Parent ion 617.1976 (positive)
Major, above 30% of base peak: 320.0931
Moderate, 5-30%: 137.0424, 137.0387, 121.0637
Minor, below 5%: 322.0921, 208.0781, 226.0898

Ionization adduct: [2M+Na]+
Neutral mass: 297.1035
Formula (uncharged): C14H19NO4S
Parent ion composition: C28H38N2NaO8S2+
Proper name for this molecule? N-[(3-methoxyphenyl)methyl]-N-methyl-1,1-dioxo-1lambda6-thiolane-3-carboxamide
Any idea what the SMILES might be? C(=O)(C1CCS(=O)(=O)C1)N(C)Cc1cccc(OC)c1
Instrument: Bruker timsTOF Pro 2
Collision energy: 60 eV
Collision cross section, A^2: 233.0
